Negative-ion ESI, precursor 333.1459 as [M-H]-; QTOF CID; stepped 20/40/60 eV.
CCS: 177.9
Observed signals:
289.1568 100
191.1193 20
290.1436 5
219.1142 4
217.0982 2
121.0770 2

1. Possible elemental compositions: C17H22N2O5 (+0.9 ppm), C10H19FN8O4 (+5.5 ppm), C9H23FN4O8 (+9.5 ppm); 50 CHNOPSFCl formulas within 10 ppm
2. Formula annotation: C17H22N2O5
3. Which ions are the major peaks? 289.1568 C16H21N2O3-, 219.1142 C12H15N2O2-, 191.1193 C11H15N2O-
4. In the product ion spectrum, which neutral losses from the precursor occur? CO2 (carbon dioxide) to 289.1568
5. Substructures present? carboxylic acid, amide, benzene ring
6. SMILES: CC(C)(C(=O)O)C(=O)NCc1cccc(NC(=O)C2CCCO2)c1
